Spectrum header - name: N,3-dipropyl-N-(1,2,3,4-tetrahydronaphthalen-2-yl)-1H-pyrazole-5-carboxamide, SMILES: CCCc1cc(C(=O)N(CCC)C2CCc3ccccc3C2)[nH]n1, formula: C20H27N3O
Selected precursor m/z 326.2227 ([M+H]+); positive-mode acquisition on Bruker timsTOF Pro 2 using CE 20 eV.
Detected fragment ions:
[196.145] 100 C10H18N3O+
[131.086] 22 C10H11+
[137.072] 18 C7H9N2O+
[326.223] 6 C20H28N3O+
